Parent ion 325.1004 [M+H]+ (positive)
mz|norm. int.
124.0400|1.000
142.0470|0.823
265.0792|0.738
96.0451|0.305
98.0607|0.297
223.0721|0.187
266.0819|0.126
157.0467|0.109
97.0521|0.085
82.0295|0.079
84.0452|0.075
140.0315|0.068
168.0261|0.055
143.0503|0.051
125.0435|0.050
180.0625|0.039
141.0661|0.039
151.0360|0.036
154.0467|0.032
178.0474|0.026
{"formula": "C15H14F2N2O4", "precursor_ion": "C15H15F2N2O4+", "fragments": "265.0792 C13H11F2N2O2+, 157.0467 C8H7F2O+, 142.0470 C7H6F2N+, 98.0607 C5H8NO+, 84.0452 C4H6NO+", "groups": "ester; amide; methoxy; benzene ring; aryl fluoride", "smiles": "COC(=O)C(NC(=O)c1oc(C)nc1C)c1ccc(F)c(F)c1", "instrument": "Bruker timsTOF Pro 2", "collision_energy": "40 eV", "ccs": "180.9"}
